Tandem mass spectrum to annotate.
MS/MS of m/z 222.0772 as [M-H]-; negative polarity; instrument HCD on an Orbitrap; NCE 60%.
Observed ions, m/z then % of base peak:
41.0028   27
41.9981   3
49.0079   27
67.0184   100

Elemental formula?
C11H13NO4
Enter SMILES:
O=C(O)C1CCCN(C(=O)c2ccco2)C1
